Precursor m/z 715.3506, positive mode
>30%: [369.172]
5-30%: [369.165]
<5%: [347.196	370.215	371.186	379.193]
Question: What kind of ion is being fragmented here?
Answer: [2M+Na]+
Question: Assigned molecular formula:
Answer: C18H23FN4O2
Question: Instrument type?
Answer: Bruker timsTOF Pro 2
Question: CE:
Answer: 20 eV
Question: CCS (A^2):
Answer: 260.0
